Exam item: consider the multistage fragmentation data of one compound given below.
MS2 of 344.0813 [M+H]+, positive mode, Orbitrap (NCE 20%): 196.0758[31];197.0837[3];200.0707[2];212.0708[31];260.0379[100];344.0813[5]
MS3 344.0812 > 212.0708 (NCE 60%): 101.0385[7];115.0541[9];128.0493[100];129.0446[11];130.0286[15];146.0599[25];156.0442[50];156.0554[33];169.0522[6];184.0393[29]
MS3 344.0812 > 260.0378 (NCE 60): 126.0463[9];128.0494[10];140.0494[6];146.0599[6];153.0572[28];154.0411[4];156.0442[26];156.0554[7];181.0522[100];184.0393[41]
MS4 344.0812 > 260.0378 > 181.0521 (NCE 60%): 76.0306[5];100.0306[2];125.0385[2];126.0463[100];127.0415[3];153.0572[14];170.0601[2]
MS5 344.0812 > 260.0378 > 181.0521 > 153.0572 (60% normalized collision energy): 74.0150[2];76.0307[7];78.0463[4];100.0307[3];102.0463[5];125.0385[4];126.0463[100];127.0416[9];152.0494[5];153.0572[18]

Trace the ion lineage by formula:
C15H14N5O3S+ -(C2H4N4)-> C13H10NO3S+ -(CH3O2S)-> C12H7NO+ -(CO)-> C11H7N+
MolecularFormula: C15H13N5O3S. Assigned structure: CCN1C(=O)c2cccc3c(S(=O)(=O)Nc4ncn[nH]4)ccc1c23.
